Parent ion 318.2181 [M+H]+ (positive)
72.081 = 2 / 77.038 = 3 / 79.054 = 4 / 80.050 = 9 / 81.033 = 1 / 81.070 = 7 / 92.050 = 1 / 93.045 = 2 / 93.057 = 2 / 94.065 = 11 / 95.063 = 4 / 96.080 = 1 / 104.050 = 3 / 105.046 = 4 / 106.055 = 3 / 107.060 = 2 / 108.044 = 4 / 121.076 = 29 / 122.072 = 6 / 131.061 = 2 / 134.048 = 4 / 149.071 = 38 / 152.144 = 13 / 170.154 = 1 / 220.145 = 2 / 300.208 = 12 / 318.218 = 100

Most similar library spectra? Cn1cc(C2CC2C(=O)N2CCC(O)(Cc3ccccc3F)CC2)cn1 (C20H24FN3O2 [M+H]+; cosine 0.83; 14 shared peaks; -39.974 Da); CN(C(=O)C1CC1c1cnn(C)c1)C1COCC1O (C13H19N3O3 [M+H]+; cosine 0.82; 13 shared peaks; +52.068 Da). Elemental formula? C18H27N3O2. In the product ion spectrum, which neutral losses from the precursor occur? H2O (water) to 300.208. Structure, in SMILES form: Cn1cc(C2CC2C(=O)N2CC(C)(C)OC3(CCCC3)C2)cn1. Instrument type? Bruker timsTOF Pro 2. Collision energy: stepped 20/40/60 eV. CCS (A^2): 191.5.
